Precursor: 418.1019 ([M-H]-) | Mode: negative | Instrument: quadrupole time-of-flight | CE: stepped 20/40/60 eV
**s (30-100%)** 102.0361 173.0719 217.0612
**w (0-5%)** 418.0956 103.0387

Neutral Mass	419.1093
Candidate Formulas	C20H16F3N3O4 (-0.3 ppm), C11H22ClF4N3O7 (+2.2 ppm), C19H19F5NO2P (+4.3 ppm), C14H23ClN7O2PS (+7.6 ppm), C17H20F3N3O4S (-8.3 ppm); 210 CHNOPSFCl formulas within 10 ppm
Formula	C20H16F3N3O4
Groups	ester; amide; benzene ring; trifluoromethyl
Smiles	CCn1nc(C(=O)OCC(=O)Nc2ccccc2C(F)(F)F)c2ccccc2c1=O
Name	{[2-(trifluoromethyl)phenyl]carbamoyl}methyl 3-ethyl-4-oxo-3,4-dihydrophthalazine-1-carboxylate
